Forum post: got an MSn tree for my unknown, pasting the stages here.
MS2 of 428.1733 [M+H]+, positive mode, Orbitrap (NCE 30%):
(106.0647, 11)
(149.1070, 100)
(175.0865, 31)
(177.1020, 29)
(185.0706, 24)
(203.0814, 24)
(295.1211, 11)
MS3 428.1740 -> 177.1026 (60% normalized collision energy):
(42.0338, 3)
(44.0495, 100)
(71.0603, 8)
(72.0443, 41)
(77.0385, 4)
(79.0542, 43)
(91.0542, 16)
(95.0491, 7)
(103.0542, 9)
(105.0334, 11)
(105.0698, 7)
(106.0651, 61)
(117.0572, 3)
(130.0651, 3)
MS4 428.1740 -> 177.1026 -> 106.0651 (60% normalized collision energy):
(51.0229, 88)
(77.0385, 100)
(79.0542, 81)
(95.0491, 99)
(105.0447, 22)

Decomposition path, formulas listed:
C23H27ClN3O3+ -(C13H14ClNO2)-> C10H13N2O+ -(C3H5NO)-> C7H8N+
1. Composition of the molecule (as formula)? C23H26ClN3O3
2. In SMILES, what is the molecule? O=C1NCCN(C(=O)NCC2(c3cccc(Cl)c3)CCOCC2)C1c1ccccc1
